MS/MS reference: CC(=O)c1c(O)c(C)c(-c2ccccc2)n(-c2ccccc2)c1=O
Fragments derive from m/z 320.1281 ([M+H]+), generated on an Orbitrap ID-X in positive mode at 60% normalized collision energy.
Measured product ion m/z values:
high [over 30%]: 153.0694 180.0803 [C13H10N+] 236.1067 [C16H14NO+] 302.1175 [C20H16NO2+]
mid [5 to 30%]: 105.0330 142.0647 190.1336
